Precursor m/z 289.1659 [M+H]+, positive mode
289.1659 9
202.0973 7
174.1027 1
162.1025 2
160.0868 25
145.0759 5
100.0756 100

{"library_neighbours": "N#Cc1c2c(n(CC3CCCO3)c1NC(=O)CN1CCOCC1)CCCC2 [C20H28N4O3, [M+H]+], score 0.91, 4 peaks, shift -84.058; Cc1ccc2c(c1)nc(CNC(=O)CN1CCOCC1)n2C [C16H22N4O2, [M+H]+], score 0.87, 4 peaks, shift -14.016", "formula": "C15H20N4O2", "neutral_losses": "C4H9NO (morpholine) to 202.0973", "diagnostic_ions": "100.0756 = methylene-morpholinium", "smiles": "Cn1c(CNC(=O)CN2CCOCC2)nc2ccccc21", "name": "N-[(1-methylbenzimidazol-2-yl)methyl]-2-morpholin-4-ylacetamide", "instrument": "Orbitrap ID-X", "collision_energy": "30% (normalized)"}
